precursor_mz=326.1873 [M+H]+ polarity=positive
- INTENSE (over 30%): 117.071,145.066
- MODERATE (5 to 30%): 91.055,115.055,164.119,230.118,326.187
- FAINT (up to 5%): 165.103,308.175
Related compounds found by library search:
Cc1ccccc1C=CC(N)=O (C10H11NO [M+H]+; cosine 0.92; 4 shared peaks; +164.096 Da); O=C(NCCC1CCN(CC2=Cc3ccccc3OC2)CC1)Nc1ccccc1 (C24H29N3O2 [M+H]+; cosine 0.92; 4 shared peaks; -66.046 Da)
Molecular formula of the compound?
C19H23N3O2
Which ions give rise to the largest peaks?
230.118 C14H16NO2+, 164.119 C9H14N3+, 145.066 C10H9O+, 117.071 C9H9+, 115.055 C9H7+, 91.055 C7H7+
Characteristic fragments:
91.055 = benzyl/tropylium
Elucidated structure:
CCn1cc(C2OCCC2NC(=O)c2cccc3c2CCC3)cn1
MS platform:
Bruker timsTOF Pro 2
CE:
stepped 20/40/60 eV
CCS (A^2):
187.3
